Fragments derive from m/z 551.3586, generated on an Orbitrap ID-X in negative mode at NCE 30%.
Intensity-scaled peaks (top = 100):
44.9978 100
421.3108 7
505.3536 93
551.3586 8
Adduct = [M+HCOO]-
Formula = C30H50O6
Rdbe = 6
Class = Lipids and lipid-like molecules > Prenol lipids
Groups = alcohol
Smiles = CC1(C)CC2C3=CCC4C5(C)CCC(O)C(C)(CO)C5CCC4(C)C3(C)CC(O)C2(CO)C(O)C1O
Reported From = Gymnema sylvestre, Camellia sasanqua, Camellia oleifera, among others
